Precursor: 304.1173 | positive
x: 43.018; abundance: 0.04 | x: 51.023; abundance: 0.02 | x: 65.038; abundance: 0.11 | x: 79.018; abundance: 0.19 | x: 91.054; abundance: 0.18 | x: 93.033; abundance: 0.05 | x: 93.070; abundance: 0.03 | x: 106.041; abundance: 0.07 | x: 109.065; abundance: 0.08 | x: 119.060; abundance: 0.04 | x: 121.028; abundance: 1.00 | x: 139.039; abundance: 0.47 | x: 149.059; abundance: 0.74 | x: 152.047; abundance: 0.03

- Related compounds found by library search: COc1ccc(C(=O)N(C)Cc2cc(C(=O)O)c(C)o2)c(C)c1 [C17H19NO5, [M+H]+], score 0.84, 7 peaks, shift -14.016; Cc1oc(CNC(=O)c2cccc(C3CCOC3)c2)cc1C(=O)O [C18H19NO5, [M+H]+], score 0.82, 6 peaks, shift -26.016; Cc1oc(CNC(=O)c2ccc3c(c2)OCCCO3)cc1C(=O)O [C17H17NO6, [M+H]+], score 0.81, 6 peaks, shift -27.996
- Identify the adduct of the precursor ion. [M+H]+
- Possible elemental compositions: C10H18N5O4P (+1.3 ppm), C16H17NO5 (-2.1 ppm), C12H13F4N5 (-2.3 ppm); 16 CHNOPSFCl formulas within 5 ppm
- Molecular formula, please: C16H17NO5
- Elucidated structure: COc1ccc(C)cc1C(=O)NCc1cc(C(=O)O)c(C)o1
- MS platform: Orbitrap ID-X
- Collision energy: NCE 60%
